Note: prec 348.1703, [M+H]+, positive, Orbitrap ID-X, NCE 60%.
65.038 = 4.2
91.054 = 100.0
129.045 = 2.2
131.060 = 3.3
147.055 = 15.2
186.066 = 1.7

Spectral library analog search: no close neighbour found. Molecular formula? C21H21N3O2. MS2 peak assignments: 131.060 C8H7N2+, 91.054 C7H7+, 65.038 C5H5+. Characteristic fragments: 91.054 = benzyl/tropylium. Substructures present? amide, benzene ring, pyridine. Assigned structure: O=C(c1nccc2cccnc12)N(Cc1ccccc1)CC1CCCO1.
